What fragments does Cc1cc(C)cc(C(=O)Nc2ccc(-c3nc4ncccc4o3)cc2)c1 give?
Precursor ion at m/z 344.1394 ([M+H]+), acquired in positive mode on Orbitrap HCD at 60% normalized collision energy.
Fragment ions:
94.028 11
105.069 30 C8H9+
123.080 22
133.064 75 C9H9O+
133.076 12
185.071 9
211.074 8
213.066 100
